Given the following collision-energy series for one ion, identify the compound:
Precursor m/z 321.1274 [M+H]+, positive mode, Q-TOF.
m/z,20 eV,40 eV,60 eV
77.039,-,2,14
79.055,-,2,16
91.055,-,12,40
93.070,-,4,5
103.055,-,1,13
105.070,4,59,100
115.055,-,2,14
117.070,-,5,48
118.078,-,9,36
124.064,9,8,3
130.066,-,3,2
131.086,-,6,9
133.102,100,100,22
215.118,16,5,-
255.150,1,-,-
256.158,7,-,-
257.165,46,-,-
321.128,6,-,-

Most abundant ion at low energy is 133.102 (C10H13+); at high energy it is 105.070 (C8H9+).
1. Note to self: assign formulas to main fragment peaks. 133.102 C10H13+; 118.078 C9H10+; 117.070 C9H9+; 115.055 C9H7+; 105.070 C8H9+; 103.055 C8H7+; 91.055 C7H7+; 79.055 C6H7+
2. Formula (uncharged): C16H20N2O3S
3. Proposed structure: CC(C)c1ccc(CS(=O)(=O)Cc2nnc(C3CC3)o2)cc1
